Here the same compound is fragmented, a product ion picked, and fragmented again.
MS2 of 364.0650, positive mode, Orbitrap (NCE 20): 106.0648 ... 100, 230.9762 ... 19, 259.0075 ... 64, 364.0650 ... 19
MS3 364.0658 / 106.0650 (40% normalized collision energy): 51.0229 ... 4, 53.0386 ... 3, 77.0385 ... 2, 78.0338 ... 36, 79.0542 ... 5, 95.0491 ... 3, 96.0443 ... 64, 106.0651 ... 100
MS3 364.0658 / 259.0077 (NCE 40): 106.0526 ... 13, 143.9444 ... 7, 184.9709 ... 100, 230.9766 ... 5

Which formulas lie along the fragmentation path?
C16H19BrN3O2+, minus C9H11BrN2O2 gives C7H8N+
C16H19BrN3O2+, minus C7H7N gives C9H12BrN2O2+
By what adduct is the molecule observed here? [M+H]+
Write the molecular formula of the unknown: C16H18BrN3O2
SMILES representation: CCOC(=O)c1nc(N(C)CCc2ccccn2)ccc1Br
